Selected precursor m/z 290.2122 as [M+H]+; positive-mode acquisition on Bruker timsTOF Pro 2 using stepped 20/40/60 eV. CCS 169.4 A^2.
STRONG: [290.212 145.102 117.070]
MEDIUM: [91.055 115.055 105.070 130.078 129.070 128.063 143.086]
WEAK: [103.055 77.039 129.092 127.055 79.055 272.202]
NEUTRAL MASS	289.2042
CANDIDATE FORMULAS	C11H27N7S (+0.2 ppm), C15H28FNO3 (-1.4 ppm), C18H27NO2 (+2.6 ppm), C11H24FN7O (+7.9 ppm), C13H25F2N5 (-10.0 ppm); 7 CHNOPSFCl formulas within 10 ppm
FORMULA	C18H27NO2
DIAGNOSTIC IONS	77.039 = phenyl
SMILES	C1(C)(c2ccccc2)CC(NCC2(CO)CCOCC2)C1
